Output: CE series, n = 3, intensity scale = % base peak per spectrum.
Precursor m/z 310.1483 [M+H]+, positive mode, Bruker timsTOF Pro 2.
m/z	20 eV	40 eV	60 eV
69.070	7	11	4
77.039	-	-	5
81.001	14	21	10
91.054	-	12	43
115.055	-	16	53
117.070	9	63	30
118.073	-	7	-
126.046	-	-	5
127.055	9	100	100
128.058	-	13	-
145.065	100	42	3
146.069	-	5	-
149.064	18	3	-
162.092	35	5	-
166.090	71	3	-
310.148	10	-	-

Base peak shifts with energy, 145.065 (C10H9O+) first, then 127.055 (C10H7+) at the top of the ramp.
Q: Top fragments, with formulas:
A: 166.090 C6H16NO2S+; 162.092 C10H12NO+; 149.064 C6H13O2S+; 145.065 C10H9O+; 127.055 C10H7+; 117.070 C9H9+; 115.055 C9H7+; 91.054 C7H7+
Q: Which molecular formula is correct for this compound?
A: C16H23NO3S
Q: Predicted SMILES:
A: S(C)(=O)(=O)CCC(C)(C)NC(=O)C1CC1c1ccccc1
